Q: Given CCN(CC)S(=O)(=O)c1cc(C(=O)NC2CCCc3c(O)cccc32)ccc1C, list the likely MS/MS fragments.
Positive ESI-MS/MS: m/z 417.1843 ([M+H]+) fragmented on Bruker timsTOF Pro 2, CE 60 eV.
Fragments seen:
peak_mz,Intensity
147.0811,100
107.0498,38
91.0546,31
119.0861,29
132.0575,22
117.0339,7
129.0704,6
79.0549,4
